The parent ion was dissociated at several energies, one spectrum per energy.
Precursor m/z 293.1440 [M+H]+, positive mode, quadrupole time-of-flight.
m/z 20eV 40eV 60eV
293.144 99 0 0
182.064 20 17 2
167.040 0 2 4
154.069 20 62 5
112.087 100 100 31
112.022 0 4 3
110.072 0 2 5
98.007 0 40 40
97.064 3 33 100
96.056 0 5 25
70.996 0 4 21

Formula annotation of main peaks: 182.064 C9H12NOS+; 154.069 C8H12NS+; 112.087 C5H10N3+; 98.007 C4H4NS+; 96.056 C4H6N3+. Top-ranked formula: C14H20N4OS. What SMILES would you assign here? CN(C(=O)Cc1csc(C(C)(C)C)n1)c1ccn(C)n1.
